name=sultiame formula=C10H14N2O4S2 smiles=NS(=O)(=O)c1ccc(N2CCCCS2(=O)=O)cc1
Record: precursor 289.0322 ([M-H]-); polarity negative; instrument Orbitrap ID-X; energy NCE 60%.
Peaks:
mz                    Relative intensity
===========================================
61.9700               42
63.9619               33
77.9649               17
78.9728               54
79.9806               100
132.0687              99
183.0228              29
225.0698              15
